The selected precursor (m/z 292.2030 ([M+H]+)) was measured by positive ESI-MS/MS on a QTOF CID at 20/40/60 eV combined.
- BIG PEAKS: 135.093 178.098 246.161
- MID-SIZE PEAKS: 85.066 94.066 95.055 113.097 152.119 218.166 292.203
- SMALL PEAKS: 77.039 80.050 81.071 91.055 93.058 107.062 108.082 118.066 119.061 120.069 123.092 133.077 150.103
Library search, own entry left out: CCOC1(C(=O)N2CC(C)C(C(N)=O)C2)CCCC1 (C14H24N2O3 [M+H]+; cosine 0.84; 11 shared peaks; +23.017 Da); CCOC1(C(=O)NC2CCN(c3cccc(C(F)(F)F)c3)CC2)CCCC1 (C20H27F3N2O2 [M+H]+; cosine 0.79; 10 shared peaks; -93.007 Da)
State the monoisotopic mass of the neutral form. 291.1947
Which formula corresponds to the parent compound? C16H25N3O2
Major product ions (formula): 246.161 C14H20N3O+; 218.166 C13H20N3+; 178.098 C9H12N3O+; 152.119 C8H14N3+; 135.093 C8H11N2+
How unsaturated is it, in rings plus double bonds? 6
Proposed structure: CCOC1(C(=O)N2CCC(c3cnn(C)c3)C2)CCCC1
